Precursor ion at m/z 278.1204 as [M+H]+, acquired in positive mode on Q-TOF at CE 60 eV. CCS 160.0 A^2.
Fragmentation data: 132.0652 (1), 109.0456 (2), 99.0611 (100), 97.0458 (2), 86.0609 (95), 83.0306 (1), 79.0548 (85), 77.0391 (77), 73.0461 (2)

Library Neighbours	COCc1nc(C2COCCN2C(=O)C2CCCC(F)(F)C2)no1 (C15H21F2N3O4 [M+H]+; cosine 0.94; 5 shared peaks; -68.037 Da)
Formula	C12H17F2NO4
Fragments	99.0611 C6H8F+, 86.0609 C4H8NO+, 79.0548 C6H7+, 77.0391 C6H5+
Groups	carboxylic acid, amide, morpholine
Smiles	O=C(O)C1COCCN1C(=O)C1CCC(F)(F)CC1
Name	4-(4,4-difluorocyclohexanecarbonyl)morpholine-3-carboxylic acid
